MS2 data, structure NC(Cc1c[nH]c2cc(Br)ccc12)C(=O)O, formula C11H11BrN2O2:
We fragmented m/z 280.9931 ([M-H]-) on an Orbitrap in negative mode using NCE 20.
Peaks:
m/z 280.992 , 999 C11H10BrN2O2- | 263.966 , 37 C11H7BrNO2- | 237.002 , 180 C10H10BrN2- | 219.976 , 203 C10H7BrN- | 193.960 , 310 C8H5BrN- | 78.918 , 237 Br- | 74.024 , 20 C2H4NO2-
